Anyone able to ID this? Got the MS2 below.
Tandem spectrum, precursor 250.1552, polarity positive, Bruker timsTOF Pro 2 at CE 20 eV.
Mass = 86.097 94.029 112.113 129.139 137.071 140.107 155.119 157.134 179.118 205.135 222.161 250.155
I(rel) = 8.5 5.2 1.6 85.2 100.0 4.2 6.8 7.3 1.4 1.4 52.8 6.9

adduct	[M+H]+
neutral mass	249.1477
neutral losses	CO (carbon monoxide) to 222.161
formula	C13H19N3O2
rdbe	6
smiles	C1CNC(=O)C(C)(CCC)N1C(=O)c1ccc[nH]1
